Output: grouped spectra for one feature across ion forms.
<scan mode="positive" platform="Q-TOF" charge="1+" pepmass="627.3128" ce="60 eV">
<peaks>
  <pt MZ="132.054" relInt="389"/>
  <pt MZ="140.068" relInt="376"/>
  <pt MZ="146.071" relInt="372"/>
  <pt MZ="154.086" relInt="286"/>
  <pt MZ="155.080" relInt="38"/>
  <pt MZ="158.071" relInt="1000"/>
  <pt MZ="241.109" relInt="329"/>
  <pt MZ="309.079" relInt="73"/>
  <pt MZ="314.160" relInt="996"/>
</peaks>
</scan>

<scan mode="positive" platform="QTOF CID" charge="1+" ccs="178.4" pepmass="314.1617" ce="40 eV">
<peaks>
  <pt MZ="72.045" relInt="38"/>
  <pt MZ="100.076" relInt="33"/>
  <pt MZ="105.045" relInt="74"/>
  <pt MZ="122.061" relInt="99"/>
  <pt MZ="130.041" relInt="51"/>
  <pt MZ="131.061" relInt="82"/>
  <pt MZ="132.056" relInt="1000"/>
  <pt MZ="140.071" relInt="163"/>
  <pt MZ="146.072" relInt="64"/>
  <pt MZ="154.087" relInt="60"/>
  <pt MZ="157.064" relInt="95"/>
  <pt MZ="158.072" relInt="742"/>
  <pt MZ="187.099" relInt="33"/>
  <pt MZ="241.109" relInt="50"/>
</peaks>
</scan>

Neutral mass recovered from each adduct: 313.1528 from 627.3128 as [2M+H]+, 313.1544 from 314.1617 as [M+H]+.
1. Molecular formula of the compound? C16H19N5O2
2. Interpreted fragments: from the [2M+H]+ precursor, 314.160 C16H20N5O2+; 241.109 C13H13N4O+; 158.071 C9H8N3+; 146.071 C8H8N3+; 132.054 C7H6N3+
3. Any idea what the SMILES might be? CN(C)C(=O)C1CC(=O)N(C2CN(c3ccncc3C#N)C2)C1
